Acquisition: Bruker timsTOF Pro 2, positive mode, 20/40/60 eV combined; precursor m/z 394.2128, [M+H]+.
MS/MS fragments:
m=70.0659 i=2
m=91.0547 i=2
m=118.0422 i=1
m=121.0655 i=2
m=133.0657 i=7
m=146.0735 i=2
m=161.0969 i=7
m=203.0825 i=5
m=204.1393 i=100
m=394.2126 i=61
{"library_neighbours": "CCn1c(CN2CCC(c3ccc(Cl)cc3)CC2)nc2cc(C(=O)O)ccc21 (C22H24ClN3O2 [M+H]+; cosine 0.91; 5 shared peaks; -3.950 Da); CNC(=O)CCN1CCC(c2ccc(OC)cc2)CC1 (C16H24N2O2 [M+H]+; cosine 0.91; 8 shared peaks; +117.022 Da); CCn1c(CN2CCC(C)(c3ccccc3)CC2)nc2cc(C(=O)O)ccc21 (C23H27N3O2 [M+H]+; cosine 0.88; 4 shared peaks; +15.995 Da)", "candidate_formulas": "C14H29FN7O3P (+0.4 ppm), C23H27N3O3 (+0.7 ppm), C16H27N9OS (-1.0 ppm), C19H31F3NO2P (+2.7 ppm), C15H32ClN7OS (-5.7 ppm); 62 CHNOPSFCl formulas within 10 ppm", "formula": "C23H27N3O3", "fragments": "204.1393 C13H18NO+, 161.0969 C11H13O+, 133.0657 C9H9O+", "groups": "carboxylic acid; methoxy; tertiary amine; benzene ring; piperidine; imidazole", "smiles": "CCn1c(CN2CCC(c3cccc(OC)c3)CC2)nc2cc(C(=O)O)ccc21"}
